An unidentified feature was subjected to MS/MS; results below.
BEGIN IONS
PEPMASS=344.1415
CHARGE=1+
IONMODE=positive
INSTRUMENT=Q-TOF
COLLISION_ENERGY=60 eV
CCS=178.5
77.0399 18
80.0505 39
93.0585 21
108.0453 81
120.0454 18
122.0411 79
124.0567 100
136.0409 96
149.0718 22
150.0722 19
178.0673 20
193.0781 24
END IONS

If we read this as [M+H]+, the neutral should be 344.1415 - 1.0073 = 343.1342 Da.
Elemental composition C18H18FN3O3 (+2.9 ppm, RDBE 11), picked from 59 formulas within 10 ppm.
Main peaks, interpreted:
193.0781 C10H10FN2O+, loss of C8H9NO2
178.0673 C10H9FNO+, loss of C8H10N2O2
150.0722 C9H9FN+, loss of C9H10N2O3
124.0567 C7H7FN+, loss of C11H12N2O3
122.0411 C7H5FN+, loss of C11H14N2O3
The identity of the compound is CN(Cc1ncccc1C(=O)O)C1CCN(c2ccccc2F)C1=O, formula C18H18FN3O3.
